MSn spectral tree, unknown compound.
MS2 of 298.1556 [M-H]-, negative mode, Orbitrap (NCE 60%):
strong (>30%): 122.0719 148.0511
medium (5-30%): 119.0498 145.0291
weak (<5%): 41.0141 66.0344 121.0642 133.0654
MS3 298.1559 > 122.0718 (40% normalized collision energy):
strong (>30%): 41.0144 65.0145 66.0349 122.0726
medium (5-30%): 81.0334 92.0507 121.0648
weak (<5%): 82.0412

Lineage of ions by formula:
C17H20N3O2- -(C11H12O2)-> C6H8N3-
Provide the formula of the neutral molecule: C17H21N3O2
Structure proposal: COc1ccc(CC(C)C(=O)Nc2cc(C3CC3)[nH]n2)cc1
